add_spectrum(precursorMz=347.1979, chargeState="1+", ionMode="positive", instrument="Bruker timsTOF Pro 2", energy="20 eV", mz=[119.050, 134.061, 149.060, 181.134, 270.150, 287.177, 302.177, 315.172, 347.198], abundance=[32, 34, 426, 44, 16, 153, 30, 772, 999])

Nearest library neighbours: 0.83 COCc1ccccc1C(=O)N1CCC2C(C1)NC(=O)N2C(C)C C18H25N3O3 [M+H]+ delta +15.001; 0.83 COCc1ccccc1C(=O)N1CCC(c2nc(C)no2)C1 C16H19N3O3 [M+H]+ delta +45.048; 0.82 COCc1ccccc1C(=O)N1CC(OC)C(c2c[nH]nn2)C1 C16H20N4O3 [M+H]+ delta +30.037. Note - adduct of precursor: [M+H]+. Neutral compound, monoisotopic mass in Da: 346.1893. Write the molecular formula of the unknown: C19H26N2O4. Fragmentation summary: 315.172 C18H23N2O3+, 287.177 C17H23N2O2+, 181.134 C10H17N2O+, 149.060 C9H9O2+, 134.061 C8H8NO+, 119.050 C8H7O+. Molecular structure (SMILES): COCc1cccc(C(=O)N2CCC(C3CCC(C(N)=O)O3)CC2)c1.
